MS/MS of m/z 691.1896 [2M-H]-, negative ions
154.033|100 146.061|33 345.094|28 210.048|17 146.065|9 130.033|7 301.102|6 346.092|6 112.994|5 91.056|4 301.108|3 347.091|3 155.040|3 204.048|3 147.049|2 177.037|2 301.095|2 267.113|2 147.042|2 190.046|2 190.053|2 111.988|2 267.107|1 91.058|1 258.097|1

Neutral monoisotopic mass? 346.0987. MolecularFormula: C17H18N2O4S. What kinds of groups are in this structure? carboxylic acid, amide, benzene ring, thiazole. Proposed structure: c1cccc(CC(NC(=O)c2cnc(C3CCCO3)s2)C(=O)O)c1. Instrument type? Bruker timsTOF Pro 2. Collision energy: 60 eV. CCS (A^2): 256.4.
